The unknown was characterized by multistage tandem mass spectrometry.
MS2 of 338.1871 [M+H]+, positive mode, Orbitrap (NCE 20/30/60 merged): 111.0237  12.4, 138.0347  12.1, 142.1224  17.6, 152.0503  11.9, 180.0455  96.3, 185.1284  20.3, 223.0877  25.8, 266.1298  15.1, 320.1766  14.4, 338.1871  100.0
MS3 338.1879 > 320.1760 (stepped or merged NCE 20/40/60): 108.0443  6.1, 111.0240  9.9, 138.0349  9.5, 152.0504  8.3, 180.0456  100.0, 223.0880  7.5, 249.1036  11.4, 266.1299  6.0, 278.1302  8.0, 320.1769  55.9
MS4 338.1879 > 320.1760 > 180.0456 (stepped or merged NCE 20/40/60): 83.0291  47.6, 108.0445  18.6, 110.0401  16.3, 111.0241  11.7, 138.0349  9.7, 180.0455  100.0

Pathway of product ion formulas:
C17H25FN3O3+ -(H2O)-> C17H23FN3O2+ -(C8H16N2)-> C9H7FNO2+
formula	C17H24FN3O3
smiles	c1(C(=O)N2CCN(C(CC)CO)CC2)cc(NC(C)=O)ccc1F
name	N-{4-fluoro-3-[4-(1-hydroxybutan-2-yl)piperazine-1-carbonyl]phenyl}acetamide
